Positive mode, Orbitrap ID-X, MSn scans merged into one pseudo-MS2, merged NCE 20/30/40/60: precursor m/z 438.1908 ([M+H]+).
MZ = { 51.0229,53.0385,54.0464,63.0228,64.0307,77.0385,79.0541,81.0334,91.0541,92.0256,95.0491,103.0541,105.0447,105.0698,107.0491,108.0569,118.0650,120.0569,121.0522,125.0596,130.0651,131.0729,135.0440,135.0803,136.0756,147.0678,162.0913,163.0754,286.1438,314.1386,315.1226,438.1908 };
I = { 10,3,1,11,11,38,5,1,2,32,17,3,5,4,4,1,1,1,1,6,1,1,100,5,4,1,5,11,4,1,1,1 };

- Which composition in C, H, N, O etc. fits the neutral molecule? C25H27NO6
- What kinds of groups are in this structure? amide, alcohol, methoxy, benzene ring
- Canonical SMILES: COc1ccc(OCC(O)CN(C(=O)c2ccc(OC)cc2)c2ccc(OC)cc2)cc1
